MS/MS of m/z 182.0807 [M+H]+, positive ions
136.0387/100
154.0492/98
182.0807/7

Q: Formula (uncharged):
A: C9H11NO3
Q: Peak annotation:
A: 154.0492 C7H8NO3+; 136.0387 C7H6NO2+
Q: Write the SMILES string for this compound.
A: CCOc1nccc(C)c1C(=O)O
Q: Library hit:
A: 2-ethoxy-4-methylpyridine-3-carboxylic acid
Q: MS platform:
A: Orbitrap ID-X
Q: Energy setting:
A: 20% (normalized)
